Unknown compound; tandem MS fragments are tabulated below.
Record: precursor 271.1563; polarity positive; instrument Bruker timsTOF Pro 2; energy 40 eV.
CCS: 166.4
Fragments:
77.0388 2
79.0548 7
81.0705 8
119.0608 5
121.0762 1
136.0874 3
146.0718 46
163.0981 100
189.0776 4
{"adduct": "[M+H]+", "formula": "C15H18N4O", "groups": "amide; pyrimidine", "smiles": "Cc1[nH]c2ncnc(NC(=O)C3CC3C3CC3)c2c1C"}
